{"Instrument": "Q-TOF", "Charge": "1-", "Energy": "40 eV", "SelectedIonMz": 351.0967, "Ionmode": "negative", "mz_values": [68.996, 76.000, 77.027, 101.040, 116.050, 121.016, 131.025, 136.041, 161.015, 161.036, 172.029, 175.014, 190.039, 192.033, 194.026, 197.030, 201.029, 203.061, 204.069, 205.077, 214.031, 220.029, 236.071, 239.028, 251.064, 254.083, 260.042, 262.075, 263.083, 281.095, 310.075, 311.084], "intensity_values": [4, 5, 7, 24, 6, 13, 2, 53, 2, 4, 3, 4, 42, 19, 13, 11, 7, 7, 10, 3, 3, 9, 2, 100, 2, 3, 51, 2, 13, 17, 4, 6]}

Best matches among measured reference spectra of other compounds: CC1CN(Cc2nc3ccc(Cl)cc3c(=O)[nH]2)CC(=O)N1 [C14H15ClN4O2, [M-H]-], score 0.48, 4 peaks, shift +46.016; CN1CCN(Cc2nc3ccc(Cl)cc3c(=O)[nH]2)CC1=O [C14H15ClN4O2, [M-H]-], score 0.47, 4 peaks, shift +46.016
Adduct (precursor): [M-H]-
Formulas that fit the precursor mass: C17H15F3N2O3 (+1.4 ppm), C12H24ClF3N2S2 (+5.2 ppm), C10H21FO12 (+6.5 ppm); 105 CHNOPSFCl formulas within 10 ppm
Suggest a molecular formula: C17H15F3N2O3
What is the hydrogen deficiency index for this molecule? 10
Putative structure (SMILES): COC(=O)c1cc(C(=O)NC(Cc2ccccc2)C(F)(F)F)ccn1
Name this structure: methyl 4-[(1,1,1-trifluoro-3-phenylpropan-2-yl)carbamoyl]pyridine-2-carboxylate
